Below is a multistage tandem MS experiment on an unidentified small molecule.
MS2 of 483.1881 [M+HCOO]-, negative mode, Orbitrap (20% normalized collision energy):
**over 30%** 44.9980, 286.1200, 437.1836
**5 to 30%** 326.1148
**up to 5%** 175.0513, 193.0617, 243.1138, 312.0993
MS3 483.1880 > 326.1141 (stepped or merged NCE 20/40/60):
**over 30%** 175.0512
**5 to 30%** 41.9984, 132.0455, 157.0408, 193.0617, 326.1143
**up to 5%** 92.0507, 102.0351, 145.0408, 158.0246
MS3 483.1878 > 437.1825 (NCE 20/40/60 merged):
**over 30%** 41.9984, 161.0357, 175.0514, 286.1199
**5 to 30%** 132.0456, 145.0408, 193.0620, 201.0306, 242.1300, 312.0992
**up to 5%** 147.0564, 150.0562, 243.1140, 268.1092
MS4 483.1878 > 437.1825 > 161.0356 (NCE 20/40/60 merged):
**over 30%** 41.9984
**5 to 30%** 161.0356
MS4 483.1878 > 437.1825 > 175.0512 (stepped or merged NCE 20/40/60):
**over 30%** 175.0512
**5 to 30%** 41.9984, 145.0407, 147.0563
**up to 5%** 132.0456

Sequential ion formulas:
C24H27N4O7- -(C7H11NO3)-> C17H16N3O4-
C24H27N4O7- -(CH2O2)-> C23H25N4O5- -(C15H20N2O3)-> C8H5N2O2-
C24H27N4O7- -(CH2O2)-> C23H25N4O5- -(C14H18N2O3)-> C9H7N2O2-
1. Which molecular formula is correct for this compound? C23H26N4O5
2. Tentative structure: O=C(CCn1c(=O)c2ccccc2n(CC(=O)NC2CCCC2)c1=O)NCc1ccco1
